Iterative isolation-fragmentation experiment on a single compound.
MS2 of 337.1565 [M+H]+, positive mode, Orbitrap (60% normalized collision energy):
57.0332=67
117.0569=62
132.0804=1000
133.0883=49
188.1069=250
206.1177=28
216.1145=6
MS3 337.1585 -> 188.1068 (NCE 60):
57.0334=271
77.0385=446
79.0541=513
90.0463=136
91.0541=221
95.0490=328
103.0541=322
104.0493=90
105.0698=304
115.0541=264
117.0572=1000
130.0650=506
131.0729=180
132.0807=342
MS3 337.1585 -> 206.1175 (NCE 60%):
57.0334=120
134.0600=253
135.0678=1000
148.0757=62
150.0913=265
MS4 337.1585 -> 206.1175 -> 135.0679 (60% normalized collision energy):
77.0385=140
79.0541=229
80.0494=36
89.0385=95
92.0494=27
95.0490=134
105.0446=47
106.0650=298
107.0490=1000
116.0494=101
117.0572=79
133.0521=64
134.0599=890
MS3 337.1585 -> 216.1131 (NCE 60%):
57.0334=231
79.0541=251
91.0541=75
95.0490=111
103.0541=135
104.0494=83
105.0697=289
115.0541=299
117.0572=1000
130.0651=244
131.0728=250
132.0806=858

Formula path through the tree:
C17H25N2O3S+ -(C5H11NO2S)-> C12H14NO+
Formula	C17H24N2O3S
Smiles	CCC(=O)N1CCc2cc(C)c(S(=O)(=O)NC3CCCC3)cc21
Name	N-CYCLOPENTYL-5-METHYL-1-PROPANOYL-2,3-DIHYDRO-1H-INDOLE-6-SULFONAMIDE
